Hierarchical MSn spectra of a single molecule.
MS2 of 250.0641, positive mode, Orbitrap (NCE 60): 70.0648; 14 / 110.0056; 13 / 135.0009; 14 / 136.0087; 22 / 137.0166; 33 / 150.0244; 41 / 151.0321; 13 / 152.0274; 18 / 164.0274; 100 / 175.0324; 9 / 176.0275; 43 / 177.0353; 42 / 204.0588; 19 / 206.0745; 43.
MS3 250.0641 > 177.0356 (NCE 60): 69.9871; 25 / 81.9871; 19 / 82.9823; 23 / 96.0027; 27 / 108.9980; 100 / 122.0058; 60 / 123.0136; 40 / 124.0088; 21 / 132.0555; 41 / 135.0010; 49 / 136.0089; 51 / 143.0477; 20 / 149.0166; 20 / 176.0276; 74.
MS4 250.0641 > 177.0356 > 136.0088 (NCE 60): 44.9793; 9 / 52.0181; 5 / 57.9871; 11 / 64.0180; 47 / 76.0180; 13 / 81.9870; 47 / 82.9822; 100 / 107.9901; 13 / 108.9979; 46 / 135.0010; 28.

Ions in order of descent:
C11H12N3O2S+ -(C3H5O2)-> C8H7N3S+ -(C2H3N)-> C6H4N2S+
ADDUCT	[M+H]+
FORMULA	C11H11N3O2S
SMILES	c1csc2ncnc(N3CCCC3C(=O)O)c12
